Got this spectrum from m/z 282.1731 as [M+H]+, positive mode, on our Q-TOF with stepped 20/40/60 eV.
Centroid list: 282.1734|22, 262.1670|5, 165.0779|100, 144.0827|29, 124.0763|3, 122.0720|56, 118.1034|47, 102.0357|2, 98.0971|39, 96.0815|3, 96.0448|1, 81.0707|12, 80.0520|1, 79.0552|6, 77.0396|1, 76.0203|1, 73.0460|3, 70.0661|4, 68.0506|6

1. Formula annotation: C13H20FN5O
2. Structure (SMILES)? CC1(F)CCCN(C(=O)NCc2nc(C3CC3)n[nH]2)C1
